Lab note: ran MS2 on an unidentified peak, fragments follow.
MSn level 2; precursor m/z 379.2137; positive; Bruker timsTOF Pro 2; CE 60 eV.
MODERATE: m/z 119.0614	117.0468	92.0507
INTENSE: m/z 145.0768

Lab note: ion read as [M+H]+, so M = 379.2137 - 1.0073 = 378.2064 Da.
We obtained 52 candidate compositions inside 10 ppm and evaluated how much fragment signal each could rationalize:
C15H26N10S +0.4 ppm, 100%
C22H26N4O2 +2.2 ppm, 100%
C17H27ClN8 +4.5 ppm, 100%
C17H24F2N8 -7.3 ppm, 100%
Tied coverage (C22H26N4O2 / C15H26N10S). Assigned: C22H26N4O2 | +2.2 ppm | RDBE 12
Annotated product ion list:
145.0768 C9H9N2+, loss of C13H18N2O2
119.0614 C7H7N2+, loss of C15H20N2O2
117.0468 C7H5N2+, loss of C15H22N2O2
92.0507 C6H6N+, loss of C16H21N3O2
All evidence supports C22H26N4O2 with the connectivity COc1ccccc1NC(=O)C1CCN(Cc2cn3c(C)cccc3n2)CC1.
